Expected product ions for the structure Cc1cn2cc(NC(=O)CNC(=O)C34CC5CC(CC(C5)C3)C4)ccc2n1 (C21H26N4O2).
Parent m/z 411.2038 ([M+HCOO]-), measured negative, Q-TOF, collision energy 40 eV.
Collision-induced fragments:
- >30%: 146.071 [C8H8N3-] 218.119 [C13H16NO2-] 365.199 [C21H25N4O2-]
- 5-30%: 218.125
